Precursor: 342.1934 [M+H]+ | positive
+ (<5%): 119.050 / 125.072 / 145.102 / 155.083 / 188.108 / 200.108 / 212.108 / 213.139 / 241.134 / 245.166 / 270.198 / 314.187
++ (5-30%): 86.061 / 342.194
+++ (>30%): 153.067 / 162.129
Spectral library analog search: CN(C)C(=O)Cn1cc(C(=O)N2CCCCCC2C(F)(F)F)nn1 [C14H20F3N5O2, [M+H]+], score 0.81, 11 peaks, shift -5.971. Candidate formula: C18H23N5O2. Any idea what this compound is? N,N-dimethyl-2-{4-[3-(2-methylphenyl)pyrrolidine-1-carbonyl]-1H-1,2,3-triazol-1-yl}acetamide. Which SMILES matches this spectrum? C1CN(C(=O)c2cn(CC(=O)N(C)C)nn2)CC1c1ccccc1C. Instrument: Bruker timsTOF Pro 2. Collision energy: 20 eV. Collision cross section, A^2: 188.1.
